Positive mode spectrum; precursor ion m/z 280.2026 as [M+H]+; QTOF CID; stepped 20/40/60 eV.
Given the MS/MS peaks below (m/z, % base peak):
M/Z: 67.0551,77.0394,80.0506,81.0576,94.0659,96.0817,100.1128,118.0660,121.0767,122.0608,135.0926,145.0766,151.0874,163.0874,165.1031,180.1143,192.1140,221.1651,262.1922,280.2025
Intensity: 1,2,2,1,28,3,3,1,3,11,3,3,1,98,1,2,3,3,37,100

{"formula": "C15H25N3O2", "smiles": "Cc1ncc(C(=O)NCC(C)(O)C(C)C)c(C(C)C)n1"}
